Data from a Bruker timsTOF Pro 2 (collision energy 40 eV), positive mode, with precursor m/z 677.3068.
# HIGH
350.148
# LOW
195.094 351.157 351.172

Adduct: [2M+Na]+
Neutral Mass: 327.1583
Formula: C18H21N3O3
Groups: amide; alcohol; benzene ring; pyrimidine
Smiles: CN(C(=O)c1cc(=O)[nH]c(C2CC2)n1)C(CCO)c1ccccc1
